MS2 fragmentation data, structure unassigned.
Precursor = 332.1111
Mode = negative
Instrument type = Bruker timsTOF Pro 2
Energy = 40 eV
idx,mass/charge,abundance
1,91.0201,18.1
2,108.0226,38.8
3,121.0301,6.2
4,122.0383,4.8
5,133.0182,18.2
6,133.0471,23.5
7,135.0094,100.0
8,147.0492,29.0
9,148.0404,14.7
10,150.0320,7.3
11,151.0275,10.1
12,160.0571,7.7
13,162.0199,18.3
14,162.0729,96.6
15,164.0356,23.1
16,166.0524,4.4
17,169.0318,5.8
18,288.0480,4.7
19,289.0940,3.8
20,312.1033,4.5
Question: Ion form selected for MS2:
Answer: [M-H]-
Question: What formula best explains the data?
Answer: C18H17F2NO3
Question: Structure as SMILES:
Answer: COc1ccc(C(=O)NCC2(c3ccc(F)cc3F)CC2)c(O)c1
